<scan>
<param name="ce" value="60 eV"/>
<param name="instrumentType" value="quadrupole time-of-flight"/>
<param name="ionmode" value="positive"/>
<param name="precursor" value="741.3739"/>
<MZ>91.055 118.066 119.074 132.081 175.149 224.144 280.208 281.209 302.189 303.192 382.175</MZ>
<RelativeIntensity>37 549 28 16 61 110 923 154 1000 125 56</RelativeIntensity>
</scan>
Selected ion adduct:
[2M+Na]+
Formula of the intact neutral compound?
C21H29NO2S
Enter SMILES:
Cc1cc(C(C)(C)C)cc(C)c1CNc1ccccc1CS(C)(=O)=O
Chemical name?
N-[(4-tert-butyl-2,6-dimethylphenyl)methyl]-2-(methanesulfonylmethyl)aniline
